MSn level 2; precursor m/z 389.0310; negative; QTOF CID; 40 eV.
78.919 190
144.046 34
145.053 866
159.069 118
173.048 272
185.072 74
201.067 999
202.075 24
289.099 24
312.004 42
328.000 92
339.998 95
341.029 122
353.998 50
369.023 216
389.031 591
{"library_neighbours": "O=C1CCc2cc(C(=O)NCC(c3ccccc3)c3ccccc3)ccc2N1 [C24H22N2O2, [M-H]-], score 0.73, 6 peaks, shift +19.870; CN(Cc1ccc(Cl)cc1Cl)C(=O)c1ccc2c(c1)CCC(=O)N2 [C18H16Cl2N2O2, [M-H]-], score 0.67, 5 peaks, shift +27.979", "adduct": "[M-H]-", "formula": "C18H16BrFN2O2", "smiles": "CN(Cc1cc(Br)ccc1F)C(=O)c1ccc2c(c1)CCC(=O)N2"}
